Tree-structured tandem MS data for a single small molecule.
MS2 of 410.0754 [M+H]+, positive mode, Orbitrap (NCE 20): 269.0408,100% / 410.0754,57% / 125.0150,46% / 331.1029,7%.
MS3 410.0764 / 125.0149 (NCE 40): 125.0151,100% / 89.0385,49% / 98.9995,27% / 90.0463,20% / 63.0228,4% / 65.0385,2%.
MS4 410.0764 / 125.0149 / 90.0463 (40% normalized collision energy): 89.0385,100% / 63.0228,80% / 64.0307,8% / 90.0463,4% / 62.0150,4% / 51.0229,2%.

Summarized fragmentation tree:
C18H21ClN3O2S2+, minus C11H15N3O2S2 gives C7H6Cl+, minus Cl gives C7H6+
1. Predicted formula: C18H20ClN3O2S2
2. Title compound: N-[(4-CHLOROPHENYL)METHYL]-4-(3,4-DIMETHYL-1H-PYRAZOL-5-YL)-2,5-DIMETHYLTHIOPHENE-3-SULFONAMIDE
3. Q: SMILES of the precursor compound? S(=O)(=O)(NCc1ccc(Cl)cc1)c1c(C)sc(C)c1-c1n[nH]c(C)c1C
